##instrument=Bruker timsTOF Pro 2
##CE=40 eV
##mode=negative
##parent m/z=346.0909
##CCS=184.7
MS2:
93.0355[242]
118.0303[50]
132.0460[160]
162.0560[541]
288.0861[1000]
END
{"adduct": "[M-H]-", "formula": "C15H16F3NO5", "smiles": "C1OCCN(C(=O)c2ccc(OCC(=O)O)cc2)C1CC(F)(F)F", "name": "2-{4-[3-(2,2,2-trifluoroethyl)morpholine-4-carbonyl]phenoxy}acetic acid"}
